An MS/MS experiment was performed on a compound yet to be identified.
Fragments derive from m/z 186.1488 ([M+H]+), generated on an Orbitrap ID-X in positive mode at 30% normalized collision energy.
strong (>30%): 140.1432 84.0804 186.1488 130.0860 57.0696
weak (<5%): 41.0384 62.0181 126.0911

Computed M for [M+H]+: 186.1488 - 1.0073 = 185.1415
The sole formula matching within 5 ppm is C10H19NO2, at -0.3 ppm with RDBE 2.
Major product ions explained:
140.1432 C9H18N+, loss of formic acid (or H2O + CO) (CH2O2)
130.0860 C6H12NO2+, loss of butene (C4H8)
84.0804 C5H10N+, loss of C5H10O2; tetrahydropyridinium (piperidine type)
57.0696 C4H9+, loss of C6H11NO2; butyl cation
Bond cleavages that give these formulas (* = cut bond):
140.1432 *C1CCCCN1CC(C)C
130.0860 *N1CCCCC1C(=O)O
57.0696 *CC(C)C
The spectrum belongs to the C10H19NO2 compound CC(C)CN1CCCCC1C(=O)O.
